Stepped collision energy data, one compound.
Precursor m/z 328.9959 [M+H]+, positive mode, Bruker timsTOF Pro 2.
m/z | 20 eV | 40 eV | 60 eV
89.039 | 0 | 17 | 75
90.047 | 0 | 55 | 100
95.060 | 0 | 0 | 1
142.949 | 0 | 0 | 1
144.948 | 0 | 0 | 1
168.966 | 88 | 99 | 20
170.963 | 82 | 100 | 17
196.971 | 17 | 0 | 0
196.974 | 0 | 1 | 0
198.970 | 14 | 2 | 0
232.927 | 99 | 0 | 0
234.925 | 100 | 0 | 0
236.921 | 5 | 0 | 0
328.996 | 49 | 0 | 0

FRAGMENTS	232.927 C7H6BrO2S+, 168.966 C7H6Br+, 90.047 C7H6+, 89.039 C7H5+
FORMULA	C12H13BrN2O2S
NAME	1-(4-bromo-2-methylbenzenesulfonyl)-3,5-dimethyl-1H-pyrazole
SMILES	Cc1cc(C)n(S(=O)(=O)c2ccc(Br)cc2C)n1
